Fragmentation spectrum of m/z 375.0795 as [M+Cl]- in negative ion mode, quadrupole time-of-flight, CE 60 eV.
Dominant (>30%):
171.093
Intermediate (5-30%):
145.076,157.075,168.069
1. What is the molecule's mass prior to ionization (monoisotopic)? 340.1091
2. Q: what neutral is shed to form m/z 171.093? C7H6Cl2N2O
3. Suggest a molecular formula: C18H17ClN4O
4. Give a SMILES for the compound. Cc1ccc2[nH]c(C3CCCN3C(=O)c3ccc(Cl)cn3)nc2c1
